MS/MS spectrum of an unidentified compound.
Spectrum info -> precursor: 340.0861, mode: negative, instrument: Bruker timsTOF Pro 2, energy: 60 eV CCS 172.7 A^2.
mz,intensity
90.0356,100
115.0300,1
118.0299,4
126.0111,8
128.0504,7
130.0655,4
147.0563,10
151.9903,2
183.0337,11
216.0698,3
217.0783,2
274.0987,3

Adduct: [M-H]-
Formula: C18H16ClN3O2
Smiles: CNC(=O)c1ccc(Cl)c(NC(=O)Cc2c[nH]c3ccccc23)c1
